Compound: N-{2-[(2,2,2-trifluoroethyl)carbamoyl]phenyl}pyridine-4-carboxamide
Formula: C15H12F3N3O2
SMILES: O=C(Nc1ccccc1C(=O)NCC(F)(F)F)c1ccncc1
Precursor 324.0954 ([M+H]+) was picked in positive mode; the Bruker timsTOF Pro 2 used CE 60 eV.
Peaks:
78.0343 23 C5H4N+
79.0419 75 C5H5N+
80.0496 28 C5H6N+
90.0346 64 C3H5FNO+
105.0455 20
106.0294 17
127.0552 21
146.0245 100 C8H4NO2+
169.0766 15
179.0611 28 C9H8FN2O+
197.0716 90
225.0657 53 C13H9N2O2+
CCS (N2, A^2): 176.5
